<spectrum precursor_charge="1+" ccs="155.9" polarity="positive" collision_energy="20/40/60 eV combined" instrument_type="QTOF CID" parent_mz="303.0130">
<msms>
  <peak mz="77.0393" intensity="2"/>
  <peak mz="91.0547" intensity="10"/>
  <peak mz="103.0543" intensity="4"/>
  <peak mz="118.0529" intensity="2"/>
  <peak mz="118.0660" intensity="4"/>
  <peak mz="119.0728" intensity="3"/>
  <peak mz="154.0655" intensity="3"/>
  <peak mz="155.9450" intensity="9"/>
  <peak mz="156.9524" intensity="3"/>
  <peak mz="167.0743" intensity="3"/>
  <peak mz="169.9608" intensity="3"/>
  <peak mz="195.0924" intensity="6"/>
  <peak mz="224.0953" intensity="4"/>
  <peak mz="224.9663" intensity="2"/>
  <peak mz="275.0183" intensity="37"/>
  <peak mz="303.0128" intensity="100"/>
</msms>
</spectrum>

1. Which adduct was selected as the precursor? [M+H-CH3OH]+
2. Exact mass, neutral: 334.0317
3. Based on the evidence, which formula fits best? C15H15BrN2O2
4. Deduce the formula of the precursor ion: C14H12BrN2O+
5. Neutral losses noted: CO (carbon monoxide) to 275.0183
6. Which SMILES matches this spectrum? COC(C(=O)N(C)c1ccc(Br)cn1)c1ccccc1
